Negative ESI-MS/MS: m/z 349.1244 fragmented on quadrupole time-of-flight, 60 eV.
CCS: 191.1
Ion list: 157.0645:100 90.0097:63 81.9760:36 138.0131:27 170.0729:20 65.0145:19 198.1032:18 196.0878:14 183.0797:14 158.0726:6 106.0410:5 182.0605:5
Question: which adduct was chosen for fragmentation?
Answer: [M-H]-
Question: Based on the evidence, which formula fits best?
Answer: C18H18N6S
Question: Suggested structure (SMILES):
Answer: Cc1nsc(N2CCCC(c3n[nH]c(-c4ccccc4)n3)C2)c1C#N
Question: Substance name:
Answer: 3-methyl-5-[3-(5-phenyl-1H-1,2,4-triazol-3-yl)piperidin-1-yl]-1,2-thiazole-4-carbonitrile
